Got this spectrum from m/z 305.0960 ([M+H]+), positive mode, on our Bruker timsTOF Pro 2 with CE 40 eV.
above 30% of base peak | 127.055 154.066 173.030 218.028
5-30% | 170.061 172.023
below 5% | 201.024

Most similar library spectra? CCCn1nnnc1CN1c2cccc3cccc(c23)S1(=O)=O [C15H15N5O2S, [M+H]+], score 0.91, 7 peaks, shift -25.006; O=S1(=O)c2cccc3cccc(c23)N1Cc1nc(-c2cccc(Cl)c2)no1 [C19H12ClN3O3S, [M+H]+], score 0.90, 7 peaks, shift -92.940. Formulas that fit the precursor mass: C15H16N2O3S (+1.8 ppm), C12H23ClF2S2 (-3.5 ppm), C20H13FO2 (-4.1 ppm), C7H15ClF2N6O3 (+8.2 ppm); 59 CHNOPSFCl formulas within 10 ppm. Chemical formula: C15H16N2O3S. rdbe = 9. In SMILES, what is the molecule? c1cc2c3c(cccc3c1)S(=O)(=O)N2CC(=O)NC(C)C.
